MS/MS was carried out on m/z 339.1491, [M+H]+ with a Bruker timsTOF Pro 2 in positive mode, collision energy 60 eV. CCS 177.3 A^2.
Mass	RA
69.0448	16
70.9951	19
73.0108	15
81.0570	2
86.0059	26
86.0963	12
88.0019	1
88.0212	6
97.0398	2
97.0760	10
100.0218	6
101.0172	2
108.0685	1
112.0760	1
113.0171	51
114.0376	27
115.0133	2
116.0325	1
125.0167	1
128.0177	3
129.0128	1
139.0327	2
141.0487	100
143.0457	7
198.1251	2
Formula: C15H22N4O3S
Groups: amide, imide, urea, thiazole
Smiles: CCCC1(C)NC(=O)N(Cc2csc(N(CC)C(C)=O)n2)C1=O
